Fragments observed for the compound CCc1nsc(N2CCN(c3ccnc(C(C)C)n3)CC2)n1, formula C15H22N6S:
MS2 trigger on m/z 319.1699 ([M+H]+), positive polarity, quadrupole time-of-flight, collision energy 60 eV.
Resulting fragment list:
strong, above 30% of base peak: [95.061 100.022 121.077 [C7H9N2+] 122.077 127.033 [C5H7N2S+] 136.090 148.088 [C8H10N3+] 164.119 [C9H14N3+] 174.103 [C10H12N3+] 190.134 [C11H16N3+] 216.125 232.157]
